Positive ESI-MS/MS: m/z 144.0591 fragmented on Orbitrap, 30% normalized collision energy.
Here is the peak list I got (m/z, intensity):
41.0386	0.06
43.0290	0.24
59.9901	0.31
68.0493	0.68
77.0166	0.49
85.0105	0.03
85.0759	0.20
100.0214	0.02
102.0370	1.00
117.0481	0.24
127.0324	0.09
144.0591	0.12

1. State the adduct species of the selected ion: [M+H]+
2. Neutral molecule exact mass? 143.0517
3. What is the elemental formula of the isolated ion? C5H10N3S+
4. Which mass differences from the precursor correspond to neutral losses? CHN (hydrogen cyanide) to 117.0481
5. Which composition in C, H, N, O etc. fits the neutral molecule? C5H9N3S
6. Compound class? Organosulfur compounds / Isothioureas
7. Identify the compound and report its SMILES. N#CCCCSC(=N)N
8. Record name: Kevetrin
